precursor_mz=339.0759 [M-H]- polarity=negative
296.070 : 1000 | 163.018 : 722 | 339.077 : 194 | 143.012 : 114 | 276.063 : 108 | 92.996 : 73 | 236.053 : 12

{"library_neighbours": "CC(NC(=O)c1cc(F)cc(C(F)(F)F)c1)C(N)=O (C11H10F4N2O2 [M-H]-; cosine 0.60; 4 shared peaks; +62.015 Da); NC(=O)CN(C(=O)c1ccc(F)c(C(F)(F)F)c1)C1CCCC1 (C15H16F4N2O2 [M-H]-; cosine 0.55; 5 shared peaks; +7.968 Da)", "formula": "C16H12F4N2O2", "name": "2-{[4-fluoro-3-(trifluoromethyl)phenyl]formamido}-2-phenylacetamide", "smiles": "NC(=O)C(NC(=O)c1ccc(F)c(C(F)(F)F)c1)c1ccccc1", "instrument": "Bruker timsTOF Pro 2", "collision_energy": "20/40/60 eV combined", "ccs": "183.0"}
